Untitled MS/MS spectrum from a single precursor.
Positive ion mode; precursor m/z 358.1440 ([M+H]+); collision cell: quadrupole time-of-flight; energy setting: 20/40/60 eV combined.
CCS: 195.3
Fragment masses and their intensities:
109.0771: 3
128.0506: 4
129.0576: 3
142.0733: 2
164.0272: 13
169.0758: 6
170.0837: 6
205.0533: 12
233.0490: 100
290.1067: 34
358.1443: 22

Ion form [M+H]+; neutral M computed as 358.1440 - 1.0073 = 357.1367.
Accurate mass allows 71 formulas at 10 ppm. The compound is C18H20ClN5O (+3.0 ppm, 11 rings plus double bonds).
Diagnostic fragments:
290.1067 C15H17ClN3O+, loss of C3H4N2
233.0490 C12H10ClN2O+, loss of C6H11N3
205.0533 C11H10ClN2+, loss of C7H11N3O
170.0837 C11H10N2+, loss of C7H11ClN3O
169.0758 C11H9N2+, loss of C7H12ClN3O
129.0576 C9H7N+, loss of C9H14ClN4O
128.0506 C9H6N+, loss of C9H15ClN4O
These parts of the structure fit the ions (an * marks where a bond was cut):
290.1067 *CCCNC(=O)c1ccc(-n2nc(C)c(Cl)c2C)cc1
233.0490 *C(=O)c1ccc(-n2nc(C)c(Cl)c2C)cc1
205.0533 *c1ccc(-n2nc(C)c(Cl)c2C)cc1
170.0837 *c1ccc(-n2nc(C)c(*)c2C)cc1
Result: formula C18H20ClN5O, SMILES Cc1nn(-c2ccc(C(=O)NCCCn3cccn3)cc2)c(C)c1Cl
